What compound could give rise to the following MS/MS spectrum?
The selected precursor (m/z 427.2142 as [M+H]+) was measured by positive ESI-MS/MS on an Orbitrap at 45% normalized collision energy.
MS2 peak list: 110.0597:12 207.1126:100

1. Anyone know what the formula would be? C23H27FN4O3
2. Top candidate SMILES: Cc1nc2n(c(=O)c1CCN1CCC(c3noc4cc(F)ccc34)CC1)CCCC2O
3. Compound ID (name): Paliperidone
